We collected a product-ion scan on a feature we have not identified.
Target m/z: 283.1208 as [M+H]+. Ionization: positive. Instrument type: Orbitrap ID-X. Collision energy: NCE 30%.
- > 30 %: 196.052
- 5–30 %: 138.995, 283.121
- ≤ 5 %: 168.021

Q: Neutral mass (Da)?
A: 282.1135
Q: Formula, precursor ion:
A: C14H20ClN2O2+
Q: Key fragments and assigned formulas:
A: 196.052 C10H11ClNO+, 138.995 C7H4ClO+
Q: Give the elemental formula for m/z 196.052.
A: C10H11ClNO+
Q: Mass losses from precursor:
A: C4H9NO (morpholine) to 196.052
Q: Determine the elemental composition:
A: C14H19ClN2O2
Q: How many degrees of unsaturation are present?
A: 6
Q: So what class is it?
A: Benzoic acids and derivatives
Q: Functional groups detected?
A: amide, tertiary amine, benzene ring, morpholine, aryl chloride
Q: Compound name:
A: Eprobemide
Q: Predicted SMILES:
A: O=C(NCCCN1CCOCC1)c1ccc(Cl)cc1
